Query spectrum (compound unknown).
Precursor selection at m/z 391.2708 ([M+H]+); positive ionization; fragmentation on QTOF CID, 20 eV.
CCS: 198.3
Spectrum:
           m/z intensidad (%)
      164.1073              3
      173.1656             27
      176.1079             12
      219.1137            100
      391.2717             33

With [M+H]+ as the ion type, we get M = 391.2708 - 1.0073 = 390.2635.
Elemental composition C21H34N4O3 (+1.1 ppm, RDBE 7), picked from 25 formulas within 10 ppm.
Sub-formulas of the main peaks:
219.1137 C12H15N2O2+, loss of C9H20N2O
176.1079 C11H14NO+, loss of C10H21N3O2
173.1656 C9H21N2O+, loss of C12H14N2O2
Fragment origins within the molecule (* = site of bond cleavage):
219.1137 *C(=O)NCc1ccccc1N1CCOCC1
176.1079 *Cc1ccccc1N1CCOCC1
173.1656 *N1CCN(CCOC)C(CC)C1
Note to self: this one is CCC1CN(C(=O)NCc2ccccc2N2CCOCC2)CCN1CCOC, C21H34N4O3.
